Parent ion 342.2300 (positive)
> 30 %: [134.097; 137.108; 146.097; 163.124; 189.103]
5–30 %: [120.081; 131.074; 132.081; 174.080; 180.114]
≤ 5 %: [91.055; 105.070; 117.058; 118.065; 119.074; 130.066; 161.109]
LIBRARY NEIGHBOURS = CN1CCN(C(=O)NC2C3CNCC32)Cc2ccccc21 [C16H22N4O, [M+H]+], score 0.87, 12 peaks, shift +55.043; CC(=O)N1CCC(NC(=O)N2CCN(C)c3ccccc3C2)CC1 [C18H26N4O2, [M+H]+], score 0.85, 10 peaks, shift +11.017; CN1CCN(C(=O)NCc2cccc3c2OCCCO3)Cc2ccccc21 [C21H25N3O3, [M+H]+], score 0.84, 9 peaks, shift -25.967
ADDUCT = [M+H]+
FORMULA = C19H27N5O
PRECURSOR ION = C19H28N5O+
FRAGMENTS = 146.097 C10H12N+, 137.108 C8H13N2+, 134.097 C9H12N+
DIAGNOSTIC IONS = 91.055 = benzyl/tropylium
RDBE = 9
SMILES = Cc1nn(C)c(C)c1CCNC(=O)N1CCN(C)c2ccccc2C1
INSTRUMENT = Bruker timsTOF Pro 2
COLLISION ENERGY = 40 eV
CCS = 169.9
